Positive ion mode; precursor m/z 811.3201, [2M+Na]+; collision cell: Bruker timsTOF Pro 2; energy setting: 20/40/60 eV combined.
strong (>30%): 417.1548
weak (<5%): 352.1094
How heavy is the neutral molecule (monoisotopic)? 394.1641. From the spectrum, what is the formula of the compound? C21H22N4O4.
